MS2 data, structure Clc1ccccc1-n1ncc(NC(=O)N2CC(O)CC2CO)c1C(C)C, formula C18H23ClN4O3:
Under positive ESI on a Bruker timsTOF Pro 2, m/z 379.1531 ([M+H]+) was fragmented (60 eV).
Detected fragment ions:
| m/z | rel. int. |
| ----- | ----- |
| 138.0109 | 349 |
| 158.0478 | 249 |
| 165.0219 | 283 |
| 169.0767 | 427 |
| 177.0223 | 208 |
| 185.0589 | 347 |
| 220.0278 | 1000 |
| 262.0751 | 305 |
Ion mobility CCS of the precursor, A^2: 190.7
